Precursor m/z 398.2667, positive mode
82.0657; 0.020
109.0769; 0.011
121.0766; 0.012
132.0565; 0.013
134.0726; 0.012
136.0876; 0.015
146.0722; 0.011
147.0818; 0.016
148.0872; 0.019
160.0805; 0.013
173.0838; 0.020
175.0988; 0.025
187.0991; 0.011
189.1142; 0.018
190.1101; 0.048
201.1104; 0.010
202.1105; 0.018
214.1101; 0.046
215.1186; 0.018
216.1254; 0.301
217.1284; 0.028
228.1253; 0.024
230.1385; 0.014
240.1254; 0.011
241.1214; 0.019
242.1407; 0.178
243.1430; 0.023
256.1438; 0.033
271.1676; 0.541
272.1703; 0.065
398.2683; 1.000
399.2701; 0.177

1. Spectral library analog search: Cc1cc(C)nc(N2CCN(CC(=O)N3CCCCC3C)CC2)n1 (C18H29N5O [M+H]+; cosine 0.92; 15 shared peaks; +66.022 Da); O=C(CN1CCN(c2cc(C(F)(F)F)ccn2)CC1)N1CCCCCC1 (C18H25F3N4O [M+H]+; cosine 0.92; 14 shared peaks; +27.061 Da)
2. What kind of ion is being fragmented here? [M+H]+
3. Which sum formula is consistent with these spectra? C21H31N7O
4. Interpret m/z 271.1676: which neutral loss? C7H13NO
5. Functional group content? amide, tertiary amine, piperazine, pyrazole
6. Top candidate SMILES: n1(-c2cncc(N3CCN(CC(=O)NC4CCCCC4)CC3)n2)nc(C)cc1C
7. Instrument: Bruker timsTOF Pro 2
8. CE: stepped 20/40/60 eV
9. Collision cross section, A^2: 197.5
